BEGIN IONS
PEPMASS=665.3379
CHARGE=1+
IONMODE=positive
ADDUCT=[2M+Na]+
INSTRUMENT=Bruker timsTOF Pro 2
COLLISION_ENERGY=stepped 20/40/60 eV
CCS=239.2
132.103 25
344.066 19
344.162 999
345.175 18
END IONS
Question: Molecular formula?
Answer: C18H24FNO3
Question: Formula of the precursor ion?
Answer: C36H48F2N2NaO6+
Question: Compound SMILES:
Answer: O=C(CCc1ccc(F)cc1)N1CCOCC1C1CCCC1O
